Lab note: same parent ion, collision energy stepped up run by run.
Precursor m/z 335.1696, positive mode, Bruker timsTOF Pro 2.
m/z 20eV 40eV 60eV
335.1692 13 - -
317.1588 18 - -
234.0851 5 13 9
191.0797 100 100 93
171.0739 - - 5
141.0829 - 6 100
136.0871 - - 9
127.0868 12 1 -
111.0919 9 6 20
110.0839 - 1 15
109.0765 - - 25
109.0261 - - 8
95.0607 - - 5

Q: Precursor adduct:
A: [M+H]+
Q: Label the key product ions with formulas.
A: 317.1588 C14H20F3N4O+, 234.0851 C9H11F3N3O+, 191.0797 C8H10F3N2+, 127.0868 C6H11N2O+, 111.0919 C6H11N2+, 110.0839 C6H10N2+, 109.0765 C6H9N2+
Q: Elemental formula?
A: C14H21F3N4O2
Q: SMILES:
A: Cc1nn(C)c(C)c1C(NC(=O)NCC1(CO)CC1)C(F)(F)F
Q: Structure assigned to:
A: 3-{[1-(hydroxymethyl)cyclopropyl]methyl}-1-[2,2,2-trifluoro-1-(1,3,5-trimethyl-1H-pyrazol-4-yl)ethyl]urea
